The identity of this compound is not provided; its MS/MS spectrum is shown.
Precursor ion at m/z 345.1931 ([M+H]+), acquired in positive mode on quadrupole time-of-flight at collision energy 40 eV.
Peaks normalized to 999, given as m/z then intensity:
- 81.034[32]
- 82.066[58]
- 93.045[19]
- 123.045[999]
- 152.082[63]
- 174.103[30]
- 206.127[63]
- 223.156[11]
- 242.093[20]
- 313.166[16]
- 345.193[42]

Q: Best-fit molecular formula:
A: C18H24N4O3
Q: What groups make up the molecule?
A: amide, methoxy, aniline nitrogen, piperidine, furan, pyrimidine
Q: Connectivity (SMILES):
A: COCc1nccc(N2CCC(NC(=O)c3cc(C)oc3C)CC2)n1
